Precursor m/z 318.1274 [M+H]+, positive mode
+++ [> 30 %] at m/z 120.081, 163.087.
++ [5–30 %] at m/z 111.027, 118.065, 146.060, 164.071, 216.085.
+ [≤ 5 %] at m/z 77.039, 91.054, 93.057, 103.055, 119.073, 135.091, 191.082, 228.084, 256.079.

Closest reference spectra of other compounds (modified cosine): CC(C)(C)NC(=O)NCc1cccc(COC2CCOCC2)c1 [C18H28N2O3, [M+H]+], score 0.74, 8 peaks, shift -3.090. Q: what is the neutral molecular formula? C16H19N3O2S. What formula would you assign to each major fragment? 163.087 C9H11N2O+; 146.060 C9H8NO+; 120.081 C8H10N+; 119.073 C8H9N+; 118.065 C8H8N+; 111.027 C6H7S+. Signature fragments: 77.039 = phenyl. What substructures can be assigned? amide, aniline nitrogen, benzene ring, thiophene. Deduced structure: CC(Nc1cccc(C(N)=O)c1)C(=O)NCCc1cccs1. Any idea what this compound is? 3-[(1-{[2-(thiophen-2-yl)ethyl]carbamoyl}ethyl)amino]benzamide. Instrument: Bruker timsTOF Pro 2. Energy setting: 40 eV. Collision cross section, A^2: 176.9.
